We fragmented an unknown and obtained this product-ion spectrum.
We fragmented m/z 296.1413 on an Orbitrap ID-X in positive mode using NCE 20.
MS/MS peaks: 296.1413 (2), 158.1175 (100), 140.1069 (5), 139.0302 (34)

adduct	[M+H]+
formula	C14H18FN3O3
smiles	O=C(O)CCC1CCCN(C(=O)Nc2cncc(F)c2)C1
